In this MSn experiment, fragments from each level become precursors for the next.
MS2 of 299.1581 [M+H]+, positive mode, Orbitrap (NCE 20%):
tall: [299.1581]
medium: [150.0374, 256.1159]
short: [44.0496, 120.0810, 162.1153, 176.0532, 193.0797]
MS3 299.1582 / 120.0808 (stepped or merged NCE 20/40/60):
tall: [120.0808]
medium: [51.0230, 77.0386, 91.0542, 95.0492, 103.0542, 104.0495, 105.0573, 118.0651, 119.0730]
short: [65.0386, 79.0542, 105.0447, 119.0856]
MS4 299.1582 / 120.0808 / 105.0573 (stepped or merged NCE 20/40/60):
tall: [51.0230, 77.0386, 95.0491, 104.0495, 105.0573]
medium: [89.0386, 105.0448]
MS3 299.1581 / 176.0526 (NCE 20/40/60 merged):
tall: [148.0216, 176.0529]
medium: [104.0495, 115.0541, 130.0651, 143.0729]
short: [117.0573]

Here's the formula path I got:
C18H23N2S+, minus C10H13NS gives C8H10N+, minus CH3 gives C7H7N+
C18H23N2S+, minus C8H13N gives C10H10NS+
1. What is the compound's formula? C18H22N2S
2. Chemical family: Organoheterocyclic compounds > Diazinanes > Piperazines
3. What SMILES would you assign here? c1cccc(Sc2ccc(C)cc2C)c1N1CCNCC1
4. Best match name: Vortioxetine
